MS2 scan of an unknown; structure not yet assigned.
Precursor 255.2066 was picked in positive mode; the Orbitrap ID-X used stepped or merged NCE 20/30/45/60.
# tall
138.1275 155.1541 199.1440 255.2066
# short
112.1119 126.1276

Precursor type [M+H]+; M(neutral) = 255.2066 - 1.0073 = 254.1993 Da.
We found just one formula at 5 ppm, C14H26N2O2, with -0.4 ppm error and RDBE 3.
How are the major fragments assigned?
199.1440 C10H19N2O2+, loss of butene (C4H8)
155.1541 C9H19N2+, loss of a Boc group, as isobutene + CO2 (C5H8O2)
138.1275 C9H16N+, loss of C5H11NO2
126.1276 C8H16N+, loss of C6H11NO2
Substructure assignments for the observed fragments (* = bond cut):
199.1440 *OC(=O)N1CCC2(CCNCC2)CC1
155.1541 *N1CCC2(CCNCC2)CC1
138.1275 *CCC1(CC*)CCNCC1
Annotation: CC(C)(C)OC(=O)N1CCC2(CCNCC2)CC1, C14H26N2O2
